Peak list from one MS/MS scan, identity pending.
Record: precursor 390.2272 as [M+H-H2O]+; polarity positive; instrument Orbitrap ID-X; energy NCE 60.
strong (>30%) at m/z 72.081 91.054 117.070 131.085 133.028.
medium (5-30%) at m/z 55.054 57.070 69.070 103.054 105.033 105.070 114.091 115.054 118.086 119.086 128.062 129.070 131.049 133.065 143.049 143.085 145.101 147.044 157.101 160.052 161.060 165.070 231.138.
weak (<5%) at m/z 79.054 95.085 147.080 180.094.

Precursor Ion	C22H32NO5+
Fragments	133.028 C8H5O2+; 131.085 C10H11+; 117.070 C9H9+; 91.054 C7H7+; 72.081 C4H10N+
Formula	C22H33NO6
Rdbe	7
Np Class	Terpenoids; Sesquiterpenoids
Smiles	CC(=O)NC(C(=O)OC1CCC(C)(C)C2CC=C3C(=O)OCC3(O)C12C)C(C)C
Name	Berkedrimane B
